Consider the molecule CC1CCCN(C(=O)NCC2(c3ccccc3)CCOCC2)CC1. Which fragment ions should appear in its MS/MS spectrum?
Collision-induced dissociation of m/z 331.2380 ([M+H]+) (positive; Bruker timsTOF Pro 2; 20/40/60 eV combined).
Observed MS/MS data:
+++ (above 30% of base peak): m/z 140.108 [C8H14NO+] 331.239 [C20H31N2O2+]
++ (5-30%): m/z 84.081 [C5H10N+] 97.102 [C7H13+] 98.098 [C6H12N+] 114.128 [C7H16N+]
